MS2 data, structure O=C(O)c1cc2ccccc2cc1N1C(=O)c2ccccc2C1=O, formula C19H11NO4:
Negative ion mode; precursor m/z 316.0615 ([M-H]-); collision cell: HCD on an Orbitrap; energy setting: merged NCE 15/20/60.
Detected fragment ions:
strong (>30%): 272.0705
medium (5-30%): 41.9979 146.0235 244.0748 316.0604
weak (<5%): 216.0802 217.0653
